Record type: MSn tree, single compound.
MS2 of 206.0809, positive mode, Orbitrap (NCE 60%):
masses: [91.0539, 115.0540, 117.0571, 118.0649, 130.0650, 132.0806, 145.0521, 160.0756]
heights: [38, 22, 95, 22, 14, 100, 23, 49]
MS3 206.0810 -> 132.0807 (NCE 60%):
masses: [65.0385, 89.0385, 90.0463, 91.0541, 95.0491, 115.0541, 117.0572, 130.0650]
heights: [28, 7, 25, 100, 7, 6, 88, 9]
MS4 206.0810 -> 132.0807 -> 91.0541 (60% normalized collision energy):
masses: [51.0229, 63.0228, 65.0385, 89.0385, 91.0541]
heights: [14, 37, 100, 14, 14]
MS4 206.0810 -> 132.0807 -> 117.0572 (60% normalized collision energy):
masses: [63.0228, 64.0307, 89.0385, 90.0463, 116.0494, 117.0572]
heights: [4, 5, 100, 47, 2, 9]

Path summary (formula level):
C11H12NO3+ -(C2H2O3)-> C9H10N+ -(C2H3N)-> C7H7+
C11H12NO3+ -(C2H2O3)-> C9H10N+ -(CH3)-> C8H7N+
{"adduct": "[M+H]+", "formula": "C11H11NO3", "smiles": "CN1C(=O)CC(C(=O)O)c2ccccc21"}
